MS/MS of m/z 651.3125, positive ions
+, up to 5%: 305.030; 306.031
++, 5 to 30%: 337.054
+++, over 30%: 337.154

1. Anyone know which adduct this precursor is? [2M+Na]+
2. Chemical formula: C18H22N2O3
3. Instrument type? Bruker timsTOF Pro 2
4. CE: 40 eV
5. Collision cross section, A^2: 238.7
